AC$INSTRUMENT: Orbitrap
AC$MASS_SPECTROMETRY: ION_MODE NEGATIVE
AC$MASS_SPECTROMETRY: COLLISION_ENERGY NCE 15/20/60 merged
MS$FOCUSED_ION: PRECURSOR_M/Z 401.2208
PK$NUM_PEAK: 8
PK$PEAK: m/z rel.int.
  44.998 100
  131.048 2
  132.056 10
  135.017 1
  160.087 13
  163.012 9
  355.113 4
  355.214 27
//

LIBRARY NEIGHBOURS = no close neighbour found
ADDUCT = [M+HCOO]-
FORMULA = C20H28N4O2
FRAGMENTS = 355.214 C20H27N4O2-, 160.087 C9H10N3-, 132.056 C7H6N3-
SMILES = CCn1ncc2cc(C(=O)NC3CCC4(CCOCC4)CC3)c(C)nc21
